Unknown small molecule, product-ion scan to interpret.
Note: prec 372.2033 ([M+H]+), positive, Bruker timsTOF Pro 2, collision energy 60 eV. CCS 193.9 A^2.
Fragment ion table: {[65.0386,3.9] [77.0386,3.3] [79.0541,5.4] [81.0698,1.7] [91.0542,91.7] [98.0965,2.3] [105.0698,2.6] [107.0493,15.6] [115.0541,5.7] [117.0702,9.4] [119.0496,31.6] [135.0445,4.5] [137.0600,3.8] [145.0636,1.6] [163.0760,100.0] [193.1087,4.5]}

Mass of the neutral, [M+H]+ basis: 372.2033 - 1.0073 = 371.1960 Da
Accurate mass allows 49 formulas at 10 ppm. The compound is C19H25N5O3 (+0.8 ppm, 10 rings plus double bonds).
Given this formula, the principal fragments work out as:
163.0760 C10H11O2+, loss of C9H15N5O
119.0496 C8H7O+, loss of C11H19N5O2
117.0702 C9H9+, loss of C10H17N5O3
107.0493 C7H7O+, loss of C12H19N5O2
91.0542 C7H7+, loss of C12H19N5O3; benzyl/tropylium
Portions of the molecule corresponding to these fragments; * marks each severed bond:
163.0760 *C(C)c1ccc2c(c1)OCCO2
These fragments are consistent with N-[1-(2,3-dihydro-1,4-benzodioxin-6-yl)ethyl]-3-[(1H-1,2,3-triazol-1-yl)methyl]piperidine-1-carboxamide, C19H25N5O3 (CC(NC(=O)N1CCCC(Cn2ccnn2)C1)c1ccc2c(c1)OCCO2).
